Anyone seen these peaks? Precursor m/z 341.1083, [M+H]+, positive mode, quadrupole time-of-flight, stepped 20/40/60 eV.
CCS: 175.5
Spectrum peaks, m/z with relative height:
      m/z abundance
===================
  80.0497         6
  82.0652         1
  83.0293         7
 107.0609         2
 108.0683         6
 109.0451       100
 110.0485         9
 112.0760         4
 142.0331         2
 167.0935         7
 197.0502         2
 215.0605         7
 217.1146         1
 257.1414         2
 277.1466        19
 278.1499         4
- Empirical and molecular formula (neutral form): C14H17FN4O3S
- SMILES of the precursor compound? COC1CN(S(=O)(=O)Cc2ccc(F)cc2)CC1c1c[nH]nn1
